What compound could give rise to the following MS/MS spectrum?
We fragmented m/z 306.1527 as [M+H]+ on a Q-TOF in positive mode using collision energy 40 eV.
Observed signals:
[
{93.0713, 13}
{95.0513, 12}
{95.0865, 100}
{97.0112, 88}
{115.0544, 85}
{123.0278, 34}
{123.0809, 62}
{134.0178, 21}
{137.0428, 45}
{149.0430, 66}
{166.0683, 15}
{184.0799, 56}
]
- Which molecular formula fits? C17H23NO2S
- Structure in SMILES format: O=C(C1C2CCCCC21)N1CC(CO)C(c2ccsc2)C1
